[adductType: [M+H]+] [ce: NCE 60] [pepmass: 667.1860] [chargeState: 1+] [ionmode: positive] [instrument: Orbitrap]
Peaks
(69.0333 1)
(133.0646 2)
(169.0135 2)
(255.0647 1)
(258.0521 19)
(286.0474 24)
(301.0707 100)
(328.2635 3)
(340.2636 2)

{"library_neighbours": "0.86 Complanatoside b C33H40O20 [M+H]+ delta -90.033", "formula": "C30H34O17", "class": "Flavonoid glycosides", "np_class": "Shikimates and Phenylpropanoids; Flavonoids; Flavones", "smiles": "C1(OC2C(Oc3cc(O)c4c(=O)cc(-c5ccc(OC)cc5)oc4c3O)OC(CO)C(O)C2O)OC(COC(C)=O)C(O)C(O)C1O", "name": "7-[2-O-(6-O-Acetyl-beta-D-allopyranosyl)-beta-D-glucopyranosyloxy]-5,8-dihydroxy-4'-methoxyflavone", "main_family": "Lamiaceae"}
